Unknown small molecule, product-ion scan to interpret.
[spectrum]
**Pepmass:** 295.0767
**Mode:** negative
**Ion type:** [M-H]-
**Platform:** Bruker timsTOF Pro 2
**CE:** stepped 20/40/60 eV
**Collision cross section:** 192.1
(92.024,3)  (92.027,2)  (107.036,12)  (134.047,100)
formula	C14H12N6S
groups	benzene ring, imidazole, thiazole, pyrimidine
name	N-[2-(1,3-benzothiazol-2-yl)ethyl]-7H-purin-6-amine
smiles	n1cnc(NCCc2nc3ccccc3s2)c2[nH]cnc12
